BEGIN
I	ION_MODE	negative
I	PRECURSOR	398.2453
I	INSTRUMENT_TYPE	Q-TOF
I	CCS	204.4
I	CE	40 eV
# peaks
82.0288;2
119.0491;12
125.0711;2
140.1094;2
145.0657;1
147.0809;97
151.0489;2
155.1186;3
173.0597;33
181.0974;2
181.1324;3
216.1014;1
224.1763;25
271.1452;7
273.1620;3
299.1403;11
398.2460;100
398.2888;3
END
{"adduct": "[M-H]-", "neutral_mass": "399.2522", "precursor_ion": "C23H32N3O3-", "fragments": "299.1403 C17H19N2O3-; 224.1763 C12H22N3O-; 173.0597 C11H9O2-; 147.0809 C10H11O-; 119.0491 C8H7O-", "formula": "C23H33N3O3", "rdbe": "9", "groups": "amide; phenol; tertiary amine; benzene ring; piperazine", "smiles": "O=C(CN1CCN(C(=O)C2CCCc3c(O)cccc32)CC1)NC1CCCCC1"}
